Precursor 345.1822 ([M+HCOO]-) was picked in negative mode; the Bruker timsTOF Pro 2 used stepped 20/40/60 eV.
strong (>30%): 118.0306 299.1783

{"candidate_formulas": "C18H24N2O2 (+0.7 ppm), C12H26F2N2O4 (-6.9 ppm), C16H23F3N2 (+8.9 ppm); 17 CHNOPSFCl formulas within 10 ppm", "formula": "C18H24N2O2", "fragments": "299.1783 C18H23N2O2-, 118.0306 C7H4NO-", "neutral_losses": "CH2O2 (formic acid from the adduct) to 299.1783", "smiles": "CC1CCC(C)(NC(=O)C(C)Oc2cccc(C#N)c2)CC1", "name": "2-(3-cyanophenoxy)-N-(1,4-dimethylcyclohexyl)propanamide"}
